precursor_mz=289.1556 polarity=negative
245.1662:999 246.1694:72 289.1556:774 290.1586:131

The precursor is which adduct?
[M-H]-
Assigned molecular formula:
C16H22N2O3
Precursor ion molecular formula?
C16H21N2O3-
Assign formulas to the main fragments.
245.1662 C15H21N2O-
Structure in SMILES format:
CC1(C)CNCCC(NC(=O)c2ccc(C(=O)O)cc2)C1
Instrument:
Bruker timsTOF Pro 2
CE:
20 eV
Collision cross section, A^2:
197.6
